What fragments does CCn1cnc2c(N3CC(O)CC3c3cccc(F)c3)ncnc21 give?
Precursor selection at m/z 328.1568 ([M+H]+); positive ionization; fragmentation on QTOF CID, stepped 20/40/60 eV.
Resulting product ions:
136.063/67
146.057/82
147.062/59
148.068/64
149.076/74
161.047/139
178.073/81
189.078/56
201.102/86
206.105/381
310.147/73
328.159/1000
CCS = 174.2
